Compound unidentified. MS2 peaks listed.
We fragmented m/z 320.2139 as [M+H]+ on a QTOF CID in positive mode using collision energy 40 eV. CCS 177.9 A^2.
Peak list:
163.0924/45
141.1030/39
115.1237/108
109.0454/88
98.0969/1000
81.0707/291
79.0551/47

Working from [M+H]+: M = 320.2139 - 1.0073 = 319.2066 Da.
Candidates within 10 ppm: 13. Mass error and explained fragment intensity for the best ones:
C15H27F2N3O2 -1.6 ppm, 89%
C18H26FN3O +2.0 ppm, 97%
C10H25N9O3 -4.4 ppm, 89%
C11H23F2N9 +6.8 ppm, 92%
The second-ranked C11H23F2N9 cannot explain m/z 141.1030, whereas C18H26FN3O assigns it as C7H13N2O+.
Given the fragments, C18H26FN3O is the most plausible formula (+2.0 ppm; RDBE 7).
Formulas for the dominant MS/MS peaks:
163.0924 C11H12F+, loss of C7H15N3O
115.1237 C6H15N2+, loss of C12H12FNO
109.0454 C7H6F+, loss of C11H21N3O; fluorobenzyl
98.0969 C6H12N+, loss of C12H15FN2O
81.0707 C6H9+, loss of C12H18FN3O
Portions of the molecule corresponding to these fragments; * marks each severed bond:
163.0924 *C1CCC(c2cccc(F)c2)C1
115.1237 *NC1CCCCC1N
109.0454 *C(*)c1cccc(F)c1
98.0969 *C1CCCCC1N
Spectrum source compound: NC1CCCCC1NC(=O)NC1CCC(c2cccc(F)c2)C1, C18H26FN3O.
This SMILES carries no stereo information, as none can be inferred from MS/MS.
